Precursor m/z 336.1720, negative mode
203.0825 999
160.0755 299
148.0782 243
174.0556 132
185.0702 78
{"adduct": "[M-H]-", "candidate_formulas": "C20H23N3O2 (+0.7 ppm), C10H21F2N9O2 (+1.9 ppm), C14H25F2N3O4 (-6.0 ppm), C12H28ClN7S (-6.7 ppm), C8H20F5N9 (+9.2 ppm); 29 CHNOPSFCl formulas within 10 ppm", "formula": "C20H23N3O2", "fragments": "203.0825 C11H11N2O2-, 185.0702 C11H9N2O-, 174.0556 C10H8NO2-, 160.0755 C10H10NO-, 148.0782 C9H10NO-", "rdbe": "11", "groups": "amide, urea, benzene ring", "smiles": "CNC(=O)c1cccc(CCNC(=O)N2CCc3ccccc3C2)c1", "instrument": "Bruker timsTOF Pro 2", "collision_energy": "stepped 20/40 eV", "ccs": "179.7"}
